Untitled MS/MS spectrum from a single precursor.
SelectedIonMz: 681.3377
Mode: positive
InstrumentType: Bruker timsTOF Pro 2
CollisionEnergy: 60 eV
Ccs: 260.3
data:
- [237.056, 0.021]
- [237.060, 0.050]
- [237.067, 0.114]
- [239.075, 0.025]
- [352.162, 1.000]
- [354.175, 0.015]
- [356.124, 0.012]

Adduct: [2M+Na]+
Formula: C18H23N3O3
Smiles: CCc1ccccc1-n1cc(O)c(C(=O)N2CCOCCC2C)n1
